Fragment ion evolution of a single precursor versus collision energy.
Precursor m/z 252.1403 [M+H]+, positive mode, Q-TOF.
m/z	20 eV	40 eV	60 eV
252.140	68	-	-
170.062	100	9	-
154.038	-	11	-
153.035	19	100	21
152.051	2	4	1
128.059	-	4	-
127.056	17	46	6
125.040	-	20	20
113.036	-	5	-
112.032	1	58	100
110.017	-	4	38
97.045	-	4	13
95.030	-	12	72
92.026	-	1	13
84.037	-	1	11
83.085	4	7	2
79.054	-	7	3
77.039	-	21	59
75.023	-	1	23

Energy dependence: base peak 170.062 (C8H9FNO2+) at low CE -> 112.032 (C6H5FO+) at high CE.
Fragments: 170.062 C8H9FNO2+, 153.035 C8H6FO2+, 127.056 C7H8FO+, 125.040 C7H6FO+, 112.032 C6H5FO+, 110.017 C6H3FO+, 97.045 C6H6F+, 95.030 C6H4F+
Formula: C14H18FNO2
Smiles: COc1ccc(C(=O)NC2CCCCC2)cc1F
